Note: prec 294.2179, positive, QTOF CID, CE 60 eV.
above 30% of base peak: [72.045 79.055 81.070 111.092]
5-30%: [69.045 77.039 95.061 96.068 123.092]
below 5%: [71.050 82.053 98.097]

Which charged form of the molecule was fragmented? [M+H]+
What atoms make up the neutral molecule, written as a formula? C16H27N3O2
Substructure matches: amide, methoxy, imidazole
Compound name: N-[1-(methoxymethyl)cyclopentyl]-3-[2-(propan-2-yl)-1H-imidazol-1-yl]propanamide
In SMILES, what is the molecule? COCC1(NC(=O)CCn2ccnc2C(C)C)CCCC1
